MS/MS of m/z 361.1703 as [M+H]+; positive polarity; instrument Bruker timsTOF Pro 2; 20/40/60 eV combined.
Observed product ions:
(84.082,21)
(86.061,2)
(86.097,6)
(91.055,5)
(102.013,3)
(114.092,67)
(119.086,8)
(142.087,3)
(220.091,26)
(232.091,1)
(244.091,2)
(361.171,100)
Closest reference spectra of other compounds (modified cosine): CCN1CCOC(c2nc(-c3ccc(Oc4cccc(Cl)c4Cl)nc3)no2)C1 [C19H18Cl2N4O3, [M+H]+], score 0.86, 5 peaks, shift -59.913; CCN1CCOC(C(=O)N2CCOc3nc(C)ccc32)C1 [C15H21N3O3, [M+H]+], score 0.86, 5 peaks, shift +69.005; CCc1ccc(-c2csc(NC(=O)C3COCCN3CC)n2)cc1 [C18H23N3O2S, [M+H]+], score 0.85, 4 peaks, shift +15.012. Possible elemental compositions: C18H24N4O2S (+2.9 ppm), C13H30FN2O4PS (-4.9 ppm), C17H29Cl2F3 (+8.8 ppm), C12H29ClN4O4S (+8.9 ppm), C11H29N4O5PS (+9.4 ppm); 73 CHNOPSFCl formulas within 10 ppm. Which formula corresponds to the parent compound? C18H24N4O2S. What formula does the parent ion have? C18H25N4O2S+. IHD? 9. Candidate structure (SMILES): CCN1CCOC(C(=O)Nc2nnc(C(C)(C)c3ccccc3)s2)C1.
